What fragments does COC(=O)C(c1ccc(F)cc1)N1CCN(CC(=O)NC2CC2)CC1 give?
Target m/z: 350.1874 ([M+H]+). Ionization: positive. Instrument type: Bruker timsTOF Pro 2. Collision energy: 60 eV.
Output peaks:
# m/e  Abundance  ion
139.0561  100  C8H8FO+
109.0453  66  C7H6F+
99.0921  36  C5H11N2+
98.0841  28  C5H10N2+
97.0764  15  C5H9N2+
123.0245  15  C7H4FO+
70.0652  14  C4H8N+
95.0293  11  C6H4F+
